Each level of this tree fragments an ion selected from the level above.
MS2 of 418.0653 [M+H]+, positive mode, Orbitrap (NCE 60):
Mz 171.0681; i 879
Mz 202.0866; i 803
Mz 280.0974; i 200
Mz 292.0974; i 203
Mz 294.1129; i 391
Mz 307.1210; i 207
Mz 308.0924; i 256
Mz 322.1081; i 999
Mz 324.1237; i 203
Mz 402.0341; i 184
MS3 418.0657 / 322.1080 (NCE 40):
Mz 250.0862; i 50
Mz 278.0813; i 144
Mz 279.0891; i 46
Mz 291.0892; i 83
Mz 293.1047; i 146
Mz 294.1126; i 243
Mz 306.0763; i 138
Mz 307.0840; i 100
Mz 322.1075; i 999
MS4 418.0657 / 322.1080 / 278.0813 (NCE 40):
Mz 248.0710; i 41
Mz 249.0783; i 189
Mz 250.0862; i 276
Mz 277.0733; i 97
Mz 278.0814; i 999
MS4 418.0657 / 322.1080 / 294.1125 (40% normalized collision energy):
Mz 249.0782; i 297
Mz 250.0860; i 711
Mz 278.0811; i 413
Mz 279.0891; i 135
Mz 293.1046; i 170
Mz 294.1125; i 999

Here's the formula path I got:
C20H21BrNO4+, minus CH5Br gives C19H16NO4+, minus C2H4O gives C17H12NO3+
C20H21BrNO4+, minus CH5Br gives C19H16NO4+, minus CO gives C18H16NO3+
FORMULA: C20H20BrNO4
SMILES: COc1cc(Br)c(Cc2nccc3cc(OC)c(OC)cc23)cc1OC
